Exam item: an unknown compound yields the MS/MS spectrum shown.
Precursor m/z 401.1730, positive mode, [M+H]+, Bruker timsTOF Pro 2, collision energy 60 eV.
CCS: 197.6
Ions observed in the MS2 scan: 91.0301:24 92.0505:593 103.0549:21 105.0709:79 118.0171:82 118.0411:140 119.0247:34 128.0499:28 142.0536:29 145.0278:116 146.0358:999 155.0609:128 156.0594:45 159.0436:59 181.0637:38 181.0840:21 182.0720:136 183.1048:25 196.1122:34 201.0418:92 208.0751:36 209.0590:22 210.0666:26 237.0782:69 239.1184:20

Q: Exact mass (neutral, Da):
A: 400.1648
Q: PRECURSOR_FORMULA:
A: C22H21N6O2+
Q: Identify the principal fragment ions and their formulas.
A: 237.0782 C13H9N4O+, 201.0418 C9H5N4O2+, 196.1122 C14H14N+, 146.0358 C7H4N3O+, 118.0411 C6H4N3+, 105.0709 C8H9+, 92.0505 C6H6N+
Q: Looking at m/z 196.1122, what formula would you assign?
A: C14H14N+
Q: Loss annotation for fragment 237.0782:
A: C9H12N2O
Q: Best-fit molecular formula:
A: C22H20N6O2
Q: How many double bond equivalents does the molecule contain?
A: 16
Q: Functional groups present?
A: amide; benzene ring; pyridine; pyrazole; pyrimidine
Q: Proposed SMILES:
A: NC(=O)c1cnn2c(C(=O)N(CCc3ccccc3)Cc3cccnc3)ccnc12
Q: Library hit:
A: N7-(2-phenylethyl)-N7-[(pyridin-3-yl)methyl]pyrazolo[1,5-a]pyrimidine-3,7-dicarboxamide
